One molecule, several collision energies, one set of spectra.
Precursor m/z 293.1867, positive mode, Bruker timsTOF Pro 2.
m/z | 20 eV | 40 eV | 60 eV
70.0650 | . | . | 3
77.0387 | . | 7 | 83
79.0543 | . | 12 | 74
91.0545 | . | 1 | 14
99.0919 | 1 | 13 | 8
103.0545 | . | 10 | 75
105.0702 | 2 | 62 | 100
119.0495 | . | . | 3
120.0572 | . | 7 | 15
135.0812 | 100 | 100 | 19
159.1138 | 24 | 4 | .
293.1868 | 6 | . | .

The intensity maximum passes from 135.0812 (C9H11O+) at low energy to 105.0702 (C8H9+) at high energy.
What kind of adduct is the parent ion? [M+H]+. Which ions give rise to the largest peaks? 159.1138 C7H15N2O2+, 135.0812 C9H11O+, 120.0572 C8H8O+, 105.0702 C8H9+, 103.0545 C8H7+, 99.0919 C5H11N2+, 91.0545 C7H7+, 79.0543 C6H7+. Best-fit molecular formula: C16H24N2O3. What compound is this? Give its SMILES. COc1ccccc1C(C)N1CCN(CCC(=O)O)CC1.
